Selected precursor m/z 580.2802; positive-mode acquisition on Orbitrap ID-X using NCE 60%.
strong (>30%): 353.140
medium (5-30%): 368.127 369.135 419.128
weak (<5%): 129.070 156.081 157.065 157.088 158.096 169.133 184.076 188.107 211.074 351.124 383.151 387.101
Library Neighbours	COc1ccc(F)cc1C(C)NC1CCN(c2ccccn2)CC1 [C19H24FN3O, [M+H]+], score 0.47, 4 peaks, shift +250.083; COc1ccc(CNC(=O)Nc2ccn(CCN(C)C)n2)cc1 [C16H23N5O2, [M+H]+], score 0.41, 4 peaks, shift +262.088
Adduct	[M+H]+
Formula	C30H38ClN7O3
Class	Benzene and substituted derivatives
Groups	amide; alcohol; methoxy; tertiary amine; aniline nitrogen; benzene ring; piperazine
Smiles	CNC(=O)c1ccccc1Nc1nc(Nc2ccc3c(c2OC)CCCC(N2CCN(CCO)CC2)C3)ncc1Cl
